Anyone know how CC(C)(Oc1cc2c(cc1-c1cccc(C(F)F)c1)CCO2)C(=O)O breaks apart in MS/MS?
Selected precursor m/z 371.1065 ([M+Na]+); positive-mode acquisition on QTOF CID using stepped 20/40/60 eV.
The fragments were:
strong (>30%): 285.0698 [C15H12F2NaO2+]
medium (5-30%): 81.0310 [C3H6NaO+] 109.0266 [C4H6NaO2+] 263.0875 [C15H13F2O2+] 284.0635 [C17H10F2O2+] 371.1089 [C19H18F2NaO4+]
weak (<5%): 262.0816 [C15H12F2O2+] 303.1212 [C18H17F2O2+]
